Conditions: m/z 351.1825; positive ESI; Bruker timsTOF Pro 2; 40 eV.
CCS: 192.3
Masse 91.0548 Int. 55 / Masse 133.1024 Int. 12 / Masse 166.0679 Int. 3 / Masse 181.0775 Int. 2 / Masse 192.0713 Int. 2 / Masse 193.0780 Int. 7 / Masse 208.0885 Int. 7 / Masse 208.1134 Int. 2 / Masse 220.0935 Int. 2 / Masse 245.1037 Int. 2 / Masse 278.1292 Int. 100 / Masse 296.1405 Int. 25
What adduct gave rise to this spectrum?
[M+H]+
Candidate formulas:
C20H22N4O2 (+2.7 ppm), C19H26O6 (+6.5 ppm), C13H19FN10O (+7.1 ppm); 44 CHNOPSFCl formulas within 10 ppm
Formula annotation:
C20H22N4O2
Can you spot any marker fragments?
91.0548 = benzyl/tropylium
Compound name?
N,N-dimethyl-5-[5-(1-phenylbutan-2-yl)-1,2,4-oxadiazol-3-yl]pyridine-2-carboxamide
SMILES:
CCC(Cc1ccccc1)c1nc(-c2ccc(C(=O)N(C)C)nc2)no1
